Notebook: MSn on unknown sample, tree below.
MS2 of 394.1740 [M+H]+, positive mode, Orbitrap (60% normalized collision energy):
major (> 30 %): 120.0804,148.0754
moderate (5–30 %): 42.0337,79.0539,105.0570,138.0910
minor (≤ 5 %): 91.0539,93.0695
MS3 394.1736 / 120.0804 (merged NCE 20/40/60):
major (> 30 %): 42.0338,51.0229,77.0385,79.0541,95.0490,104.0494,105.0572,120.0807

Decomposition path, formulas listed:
C20H23F3N3O2+, minus C12H13F3N2O2 gives C8H10N+
Question: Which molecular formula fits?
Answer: C20H22F3N3O2
Question: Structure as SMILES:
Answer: CN(C)c1cccc(C(=O)N2CCC(COc3cccc(C(F)(F)F)n3)C2)c1
